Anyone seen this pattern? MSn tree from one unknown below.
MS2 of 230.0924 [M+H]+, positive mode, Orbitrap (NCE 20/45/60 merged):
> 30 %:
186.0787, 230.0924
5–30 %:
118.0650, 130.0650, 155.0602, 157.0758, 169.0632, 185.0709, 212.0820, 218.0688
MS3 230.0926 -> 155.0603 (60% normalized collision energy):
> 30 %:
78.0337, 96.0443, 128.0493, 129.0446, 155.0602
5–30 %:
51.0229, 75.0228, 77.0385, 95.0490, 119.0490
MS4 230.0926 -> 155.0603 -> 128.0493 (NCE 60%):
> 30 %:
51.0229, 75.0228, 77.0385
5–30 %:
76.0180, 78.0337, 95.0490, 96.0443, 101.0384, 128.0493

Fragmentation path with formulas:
C12H12N3O2+ -(C2H5NO2)-> C10H7N2+ -(CHN)-> C9H6N+
{"formula": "C12H11N3O2", "class": "Organoheterocyclic compounds / Pyridines and derivatives", "np_class": "Alkaloids; Nicotinic acid alkaloids", "smiles": "COc1cc(C=NO)nc(-c2ccccn2)c1", "name": "(E)-4-Methoxy(2,2'-bipyridine)-6-carboxaldehyde oxime"}
